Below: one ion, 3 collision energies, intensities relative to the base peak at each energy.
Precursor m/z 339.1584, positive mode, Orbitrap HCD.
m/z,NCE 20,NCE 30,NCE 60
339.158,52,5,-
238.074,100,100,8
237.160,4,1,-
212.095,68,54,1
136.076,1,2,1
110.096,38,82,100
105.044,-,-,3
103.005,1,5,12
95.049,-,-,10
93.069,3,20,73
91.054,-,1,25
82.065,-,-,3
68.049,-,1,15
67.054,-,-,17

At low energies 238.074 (C11H13ClN3O+) dominates the spectrum; 110.096 (C7H12N+) does so at high energies.
{"adduct": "[M+H]+", "formula": "C16H23ClN4O2", "smiles": "O=C(NC1CCOCC1)N1C2CCC1CC(n1cc(Cl)cn1)C2"}
